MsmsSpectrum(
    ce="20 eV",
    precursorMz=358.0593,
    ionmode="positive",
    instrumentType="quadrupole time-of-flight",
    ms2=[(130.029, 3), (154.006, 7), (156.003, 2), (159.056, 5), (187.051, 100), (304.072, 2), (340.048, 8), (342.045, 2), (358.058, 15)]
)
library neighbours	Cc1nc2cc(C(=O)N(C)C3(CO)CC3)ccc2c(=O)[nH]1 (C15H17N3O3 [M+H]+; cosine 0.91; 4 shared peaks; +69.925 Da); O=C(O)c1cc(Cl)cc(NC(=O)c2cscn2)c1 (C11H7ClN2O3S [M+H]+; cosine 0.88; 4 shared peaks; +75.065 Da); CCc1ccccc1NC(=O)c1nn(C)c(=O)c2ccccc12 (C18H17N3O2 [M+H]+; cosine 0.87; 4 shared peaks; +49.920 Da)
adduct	[M+H]+
neutral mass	357.0516
formula	C17H12ClN3O4
neutral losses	H2O (water) to 340.048
groups	carboxylic acid; amide; benzene ring; aryl chloride
name	4-chloro-3-(3-methyl-4-oxo-3,4-dihydrophthalazine-1-amido)benzoic acid
smiles	Cn1nc(C(=O)Nc2cc(C(=O)O)ccc2Cl)c2ccccc2c1=O
